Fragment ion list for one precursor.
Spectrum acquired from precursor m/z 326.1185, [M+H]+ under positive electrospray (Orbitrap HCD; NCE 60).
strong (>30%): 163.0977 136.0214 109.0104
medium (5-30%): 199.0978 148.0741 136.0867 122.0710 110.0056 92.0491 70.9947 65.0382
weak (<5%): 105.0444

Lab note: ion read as [M+H]+, so M = 326.1185 - 1.0073 = 325.1112 Da.
My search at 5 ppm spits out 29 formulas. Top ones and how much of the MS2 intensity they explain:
C15H15N7S +0.8 ppm, 100%
C12H16FN7OS -2.7 ppm, 100%
C14H20ClN5S -4.8 ppm, 100%
C14H19N3O4S +4.9 ppm, 79%
Equal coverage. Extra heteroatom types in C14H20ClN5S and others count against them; C15H15N7S stands (+0.8 ppm, RDBE 12).
Breaking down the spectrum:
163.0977 C8H11N4+, loss of C7H5N3S
148.0741 C7H8N4+, loss of C8H8N3S
Structure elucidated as Cc1cc(NCc2cn(-c3cccs3)nn2)n2nc(C)cc2n1; its formula is C15H15N7S.
